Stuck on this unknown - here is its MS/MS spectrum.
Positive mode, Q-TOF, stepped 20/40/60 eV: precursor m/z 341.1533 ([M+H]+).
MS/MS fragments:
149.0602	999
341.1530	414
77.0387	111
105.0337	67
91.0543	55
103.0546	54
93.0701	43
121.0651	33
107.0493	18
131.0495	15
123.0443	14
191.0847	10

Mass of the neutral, [M+H]+ basis: 341.1533 - 1.0073 = 340.1460 Da
Only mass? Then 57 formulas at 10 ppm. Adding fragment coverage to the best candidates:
C24H20O2 -0.9 ppm, 99%
C16H24N2O4S +1.0 ppm, 100%
C21H21FO3 -4.3 ppm, 99%
The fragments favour C16H24N2O4S (+1.0 ppm; RDBE 6).
Fragment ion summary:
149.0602 C9H9O2+, loss of C7H16N2O2S
121.0651 C8H9O+, loss of C8H16N2O3S
105.0337 C7H5O+, loss of C9H20N2O3S
103.0546 C8H7+, loss of C8H18N2O4S
93.0701 C7H9+, loss of C9H16N2O4S
91.0543 C7H7+, loss of C9H18N2O4S; benzyl/tropylium
77.0387 C6H5+, loss of C10H20N2O4S; phenyl
Structure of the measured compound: N-({1-[(2,3-dihydro-1,4-benzodioxin-5-yl)methyl]piperidin-3-yl}methyl)methanesulfonamide, C16H24N2O4S, CS(=O)(=O)NCC1CCCN(Cc2cccc3c2OCCO3)C1.
